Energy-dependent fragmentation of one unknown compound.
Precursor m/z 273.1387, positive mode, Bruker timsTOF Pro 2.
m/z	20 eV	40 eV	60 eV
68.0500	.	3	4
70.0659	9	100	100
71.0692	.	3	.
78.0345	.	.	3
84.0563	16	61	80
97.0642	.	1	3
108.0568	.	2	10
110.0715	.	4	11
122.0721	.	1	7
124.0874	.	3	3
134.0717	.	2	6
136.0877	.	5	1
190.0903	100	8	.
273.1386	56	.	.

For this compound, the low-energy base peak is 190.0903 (C8H16NO2S+) and the high-energy base peak is 70.0659 (C4H8N+).
{"adduct": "[M+H]+", "formula": "C11H20N4O2S", "smiles": "c1(C2CCCN2S(=O)(=O)CC(C)C)nncn1C"}
